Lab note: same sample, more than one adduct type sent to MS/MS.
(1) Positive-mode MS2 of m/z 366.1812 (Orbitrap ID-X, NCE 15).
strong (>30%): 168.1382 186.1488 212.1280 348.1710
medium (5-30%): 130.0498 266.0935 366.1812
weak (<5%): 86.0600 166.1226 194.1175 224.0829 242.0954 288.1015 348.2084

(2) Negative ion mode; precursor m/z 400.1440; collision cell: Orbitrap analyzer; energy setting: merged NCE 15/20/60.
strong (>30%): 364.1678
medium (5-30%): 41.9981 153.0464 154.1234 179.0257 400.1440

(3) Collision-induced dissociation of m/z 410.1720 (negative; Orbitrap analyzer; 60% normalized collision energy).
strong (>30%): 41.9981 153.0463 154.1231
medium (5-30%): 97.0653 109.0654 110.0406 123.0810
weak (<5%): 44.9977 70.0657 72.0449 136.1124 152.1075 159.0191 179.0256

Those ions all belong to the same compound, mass 365.1739 from 366.1812 as [M+H]+; 365.1746 from 400.1440 as [M+Cl]-; 365.1738 from 410.1720 as [M+HCOO]-.
{"formula": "C18H24FN3O4", "fragments": "from the [M+H]+ precursor, 348.1710 C18H23FN3O3+, 266.0935 C12H13FN3O3+, 212.1280 C11H18NO3+, 186.1488 C10H20NO2+, 168.1382 C10H18NO+", "smiles": "NC(=O)c1cc(NC(=O)N2CCOCC2C2CCCCC2O)ccc1F"}
